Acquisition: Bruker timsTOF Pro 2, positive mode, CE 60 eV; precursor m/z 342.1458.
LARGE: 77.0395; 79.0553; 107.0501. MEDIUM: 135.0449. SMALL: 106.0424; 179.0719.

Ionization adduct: [M+H]+
Mass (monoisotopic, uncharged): 341.1376
Precursor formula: C18H20N3O4+
Fragment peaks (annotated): 135.0449 C8H7O2+, 107.0501 C7H7O+, 79.0553 C6H7+, 77.0395 C6H5+
Fragment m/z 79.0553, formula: C6H7+
Which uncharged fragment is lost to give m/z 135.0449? C10H13N3O2
What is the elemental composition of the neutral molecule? C18H19N3O4
SMILES: Cc1occc1-c1cc(NC(=O)c2ccoc2C2CC2)n(CCO)n1
Name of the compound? 2-cyclopropyl-N-[1-(2-hydroxyethyl)-3-(2-methylfuran-3-yl)-1H-pyrazol-5-yl]furan-3-carboxamide
